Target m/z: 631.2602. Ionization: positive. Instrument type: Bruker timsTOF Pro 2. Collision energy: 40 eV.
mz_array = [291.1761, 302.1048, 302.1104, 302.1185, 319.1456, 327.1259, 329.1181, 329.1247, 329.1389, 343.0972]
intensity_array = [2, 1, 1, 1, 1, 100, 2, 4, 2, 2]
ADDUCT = [2M+Na]+
NEUTRAL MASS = 304.1358
FORMULA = C15H20N4OS
PRECURSOR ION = C30H40N8NaO2S2+
